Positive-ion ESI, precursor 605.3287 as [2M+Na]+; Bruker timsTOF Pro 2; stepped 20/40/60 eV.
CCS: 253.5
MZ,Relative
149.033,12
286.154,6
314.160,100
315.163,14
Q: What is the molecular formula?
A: C14H21N5O2
Q: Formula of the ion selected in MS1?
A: C28H42N10NaO4+
Q: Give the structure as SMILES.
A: C1CCC(C2CCCN2C(=O)c2cn(CC(N)=O)nn2)C1
